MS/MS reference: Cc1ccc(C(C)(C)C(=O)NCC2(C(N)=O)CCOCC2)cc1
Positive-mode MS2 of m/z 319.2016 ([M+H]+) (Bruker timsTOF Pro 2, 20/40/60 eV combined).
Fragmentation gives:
strong (>30%): 302.176 [C18H24NO3+] 274.181 [C17H24NO2+] 133.102 [C10H13+] 105.071
weak (<5%): 244.170 [C16H22NO+] 97.066 [C6H9O+] 93.071 [C7H9+]
Ion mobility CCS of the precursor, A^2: 176.0
